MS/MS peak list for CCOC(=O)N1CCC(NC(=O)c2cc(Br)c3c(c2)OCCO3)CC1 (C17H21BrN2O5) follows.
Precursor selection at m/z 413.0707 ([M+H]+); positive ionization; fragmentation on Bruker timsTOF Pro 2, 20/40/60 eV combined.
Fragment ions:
Ion m/z = 240.9502 184.9235 212.9550 156.9286 413.0712 367.0294 156.9653
I(rel) = 1.00 0.13 0.09 0.07 0.04 0.04 0.03
annotation = [C9H6BrO3+] [C6H2BrO2+] [C8H6BrO2+] [C5H2BrO+] [C17H22BrN2O5+] [C15H16BrN2O4+] [C6H6Br+]
Ion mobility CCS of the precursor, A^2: 189.4
